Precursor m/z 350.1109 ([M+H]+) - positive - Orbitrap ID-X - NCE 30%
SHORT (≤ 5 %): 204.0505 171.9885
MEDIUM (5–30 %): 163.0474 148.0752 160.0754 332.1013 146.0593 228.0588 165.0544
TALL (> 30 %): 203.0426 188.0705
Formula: C17H14F3N3O2
Smiles: Cn1ccc2c(OCC(=O)Nc3ccc(C(F)(F)F)cn3)cccc21
Name: EiM08-38356
